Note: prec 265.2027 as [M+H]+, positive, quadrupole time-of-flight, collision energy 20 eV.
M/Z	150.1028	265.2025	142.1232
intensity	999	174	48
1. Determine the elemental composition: C14H24N4O
2. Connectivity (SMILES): Cc1cnc(C)c(NCCN2CCOC(C)(C)C2)n1
